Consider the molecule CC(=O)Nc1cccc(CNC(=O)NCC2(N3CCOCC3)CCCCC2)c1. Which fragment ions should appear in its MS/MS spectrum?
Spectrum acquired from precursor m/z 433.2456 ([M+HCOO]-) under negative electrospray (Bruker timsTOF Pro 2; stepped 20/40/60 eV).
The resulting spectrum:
strong (>30%): 387.241 [C21H31N4O3-]
medium (5-30%): 121.077 [C7H9N2-] 147.056 [C8H7N2O-] 163.088 [C9H11N2O-] 189.067 [C10H9N2O2-] 345.231 [C19H29N4O2-] 433.245
Collision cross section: 203.0
